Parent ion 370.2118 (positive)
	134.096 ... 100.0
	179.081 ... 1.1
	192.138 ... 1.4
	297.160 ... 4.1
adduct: [M+H]+
candidate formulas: C11H25F2N9O3 (-0.9 ppm), C21H27N3O3 (-1.9 ppm), C13H29ClFN7O2 (-2.7 ppm); 22 CHNOPSFCl formulas within 5 ppm
formula: C21H27N3O3
fragments: 297.160 C18H21N2O2+; 134.096 C9H12N+
groups: amide, tertiary amine, benzene ring, piperidine, furan
smiles: Cc1occc1C(=O)NC1CCN(C(=O)C(c2ccccc2)N(C)C)CC1
instrument: Orbitrap ID-X
collision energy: NCE 30%
